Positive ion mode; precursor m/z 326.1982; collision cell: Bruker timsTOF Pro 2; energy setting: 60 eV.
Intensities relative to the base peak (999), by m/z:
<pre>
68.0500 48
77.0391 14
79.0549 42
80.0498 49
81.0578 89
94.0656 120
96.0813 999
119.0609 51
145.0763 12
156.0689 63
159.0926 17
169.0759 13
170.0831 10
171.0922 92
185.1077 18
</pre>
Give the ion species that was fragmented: [M+H]+. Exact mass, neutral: 325.1903. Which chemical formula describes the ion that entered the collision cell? C18H24N5O+. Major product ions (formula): 171.0922 C11H11N2+, 156.0689 C10H8N2+, 96.0813 C6H10N+, 94.0656 C6H8N+, 81.0578 C5H7N+. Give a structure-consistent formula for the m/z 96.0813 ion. C6H10N+. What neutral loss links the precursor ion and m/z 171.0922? C7H13N3O. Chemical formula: C18H23N5O. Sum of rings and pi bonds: 10. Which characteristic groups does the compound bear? tertiary amine, benzene ring, piperidine, imidazole. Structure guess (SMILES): C(CC)c1noc(CN2CCC(c3nc4ccccc4[nH]3)CC2)n1. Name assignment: 2-{1-[(3-propyl-1,2,4-oxadiazol-5-yl)methyl]piperidin-4-yl}-1H-1,3-benzodiazole.
